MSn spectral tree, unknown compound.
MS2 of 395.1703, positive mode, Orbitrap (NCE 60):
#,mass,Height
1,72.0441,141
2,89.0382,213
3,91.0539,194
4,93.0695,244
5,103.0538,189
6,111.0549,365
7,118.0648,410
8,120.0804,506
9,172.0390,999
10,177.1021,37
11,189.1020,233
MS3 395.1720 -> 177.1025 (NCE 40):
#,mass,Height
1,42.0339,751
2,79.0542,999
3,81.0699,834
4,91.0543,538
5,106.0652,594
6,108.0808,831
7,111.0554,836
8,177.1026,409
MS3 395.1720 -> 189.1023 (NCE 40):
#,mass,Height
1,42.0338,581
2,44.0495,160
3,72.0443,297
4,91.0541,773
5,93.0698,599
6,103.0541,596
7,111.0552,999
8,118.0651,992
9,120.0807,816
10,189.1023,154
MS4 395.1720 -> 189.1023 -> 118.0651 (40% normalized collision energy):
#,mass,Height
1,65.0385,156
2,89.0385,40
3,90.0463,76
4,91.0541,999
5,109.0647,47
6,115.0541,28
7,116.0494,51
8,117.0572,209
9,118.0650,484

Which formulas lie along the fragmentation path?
C21H23N4O4+ -(C11H10N2O3)-> C10H13N2O+
C21H23N4O4+ -(C10H10N2O3)-> C11H13N2O+ -(C3H5NO)-> C8H8N+
- What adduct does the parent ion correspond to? [M+H]+
- Best-fit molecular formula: C21H22N4O4
- Assigned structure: Cn1cc2c(n1)C(O)CC1(CCN(C(=O)c3ccc(-c4cnco4)cc3)CC1)O2
